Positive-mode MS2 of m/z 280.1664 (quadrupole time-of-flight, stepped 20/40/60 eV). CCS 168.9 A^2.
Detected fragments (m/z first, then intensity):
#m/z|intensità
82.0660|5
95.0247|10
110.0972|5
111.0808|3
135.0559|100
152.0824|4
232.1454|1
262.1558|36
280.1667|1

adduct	[M+H]+
neutral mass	279.1583
formula	C14H21N3O3
groups	amide; alcohol; pyrazole
name	1-cyclopropyl-N-[2-(3-hydroxyoxan-3-yl)ethyl]-1H-pyrazole-4-carboxamide
smiles	O=C(NCCC1(O)CCCOC1)c1cnn(C2CC2)c1
